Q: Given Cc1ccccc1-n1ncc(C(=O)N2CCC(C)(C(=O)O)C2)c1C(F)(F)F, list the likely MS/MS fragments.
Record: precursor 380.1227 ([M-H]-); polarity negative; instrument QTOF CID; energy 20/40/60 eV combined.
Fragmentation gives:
225.0649 | 1.00
380.1226 | 0.97
158.0412 | 0.18
155.0615 | 0.13
336.1327 | 0.12
106.0662 | 0.08
198.0536 | 0.05
92.9960 | 0.03
128.0721 | 0.02
CCS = 199.7
